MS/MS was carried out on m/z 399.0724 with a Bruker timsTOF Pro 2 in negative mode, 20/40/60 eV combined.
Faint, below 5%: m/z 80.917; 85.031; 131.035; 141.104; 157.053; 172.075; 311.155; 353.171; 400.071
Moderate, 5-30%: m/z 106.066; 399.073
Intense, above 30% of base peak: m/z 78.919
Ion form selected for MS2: [M-H]-. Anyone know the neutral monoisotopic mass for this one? 400.0786. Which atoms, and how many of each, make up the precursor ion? C20H20BrN2O2-. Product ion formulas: 106.066 C7H8N-; 78.919 Br-. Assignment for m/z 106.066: C7H8N-. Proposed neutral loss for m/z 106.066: C13H12BrNO2. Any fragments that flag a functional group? 78.919 = bromide. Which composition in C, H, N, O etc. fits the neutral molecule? C20H21BrN2O2. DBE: 11. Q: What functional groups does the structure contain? amide, benzene ring, aryl bromide. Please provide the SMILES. CC(NC(=O)c1ccccc1N(C)C(=O)C1CC1)c1ccccc1Br.
